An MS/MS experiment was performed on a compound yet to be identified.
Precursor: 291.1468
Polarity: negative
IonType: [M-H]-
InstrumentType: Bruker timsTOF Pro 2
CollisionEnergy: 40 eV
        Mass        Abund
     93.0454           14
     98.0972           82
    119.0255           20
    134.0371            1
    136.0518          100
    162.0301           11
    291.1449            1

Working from [M-H]-: M = 291.1468 + 1.0073 = 292.1541 Da.
Exam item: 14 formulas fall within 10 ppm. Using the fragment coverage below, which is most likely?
C14H20N4O3 +1.8 ppm, 100%
C12H17FN8 -6.7 ppm, 95%
C14H20F4N2 -7.5 ppm, 95%
The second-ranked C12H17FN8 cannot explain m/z 162.0301, whereas C14H20N4O3 assigns it as C7H4N3O2-.
Formula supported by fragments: C14H20N4O3, +1.8 ppm, RDBE 7.
Given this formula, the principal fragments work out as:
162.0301 C7H4N3O2-, loss of C7H15NO
136.0518 C6H6N3O-, loss of C8H13NO2
119.0255 C6H3N2O-, loss of C8H16N2O2
98.0972 C6H12N-, loss of C8H7N3O3
93.0454 C5H5N2-, loss of C9H14N2O3
This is rac-(2R,5R)-N-(6-carbamoylpyridin-3-yl)-2,5-dimethyl-1,4-oxazepane-4-carboxamide (C14H20N4O3): CC1CN(C(=O)Nc2ccc(C(N)=O)nc2)C(C)CCO1
